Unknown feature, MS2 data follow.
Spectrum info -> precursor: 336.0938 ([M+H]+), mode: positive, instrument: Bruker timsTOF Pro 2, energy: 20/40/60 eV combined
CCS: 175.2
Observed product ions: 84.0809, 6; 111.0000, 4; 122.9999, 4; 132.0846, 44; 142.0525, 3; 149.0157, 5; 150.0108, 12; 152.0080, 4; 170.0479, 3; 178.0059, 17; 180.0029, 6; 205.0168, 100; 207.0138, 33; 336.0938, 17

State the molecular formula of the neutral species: C16H18ClN3OS
Write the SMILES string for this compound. CSCC1CCN(C(=O)c2c[nH]nc2-c2ccccc2Cl)C1
Name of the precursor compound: 3-(2-chlorophenyl)-4-{3-[(methylsulfanyl)methyl]pyrrolidine-1-carbonyl}-1H-pyrazole
